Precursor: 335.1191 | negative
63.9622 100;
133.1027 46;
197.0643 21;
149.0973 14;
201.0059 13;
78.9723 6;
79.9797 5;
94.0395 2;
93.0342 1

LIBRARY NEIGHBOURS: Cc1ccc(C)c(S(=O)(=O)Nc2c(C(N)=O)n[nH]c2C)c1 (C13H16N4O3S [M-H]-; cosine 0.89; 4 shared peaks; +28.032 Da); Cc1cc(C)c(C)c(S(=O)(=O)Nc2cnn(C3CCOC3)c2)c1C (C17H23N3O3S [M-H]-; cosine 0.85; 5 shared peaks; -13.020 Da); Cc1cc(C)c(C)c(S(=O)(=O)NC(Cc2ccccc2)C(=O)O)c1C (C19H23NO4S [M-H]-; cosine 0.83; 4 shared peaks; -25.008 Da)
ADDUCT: [M-H]-
CANDIDATE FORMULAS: C13H14F2N8O (+1.5 ppm), C15H20N4O3S (+2.3 ppm), C9H21N8O2PS (+5.3 ppm), C12H18F2N4O5 (+5.5 ppm); 66 CHNOPSFCl formulas within 10 ppm
FORMULA: C15H20N4O3S
PRECURSOR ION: C15H19N4O3S-
FRAGMENTS: 197.0643 C10H13O2S-; 133.1027 C10H13-; 79.9797 H2NO2S-; 78.9723 HNO2S-; 63.9622 O2S-
SMILES: C(N)(=O)Cn1cc(NS(=O)(=O)c2c(C)c(C)cc(C)c2C)cn1
NAME: 2-[4-(2,3,5,6-tetramethylbenzenesulfonamido)-1H-pyrazol-1-yl]acetamide
INSTRUMENT: Bruker timsTOF Pro 2
COLLISION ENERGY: 60 eV
CCS: 175.2
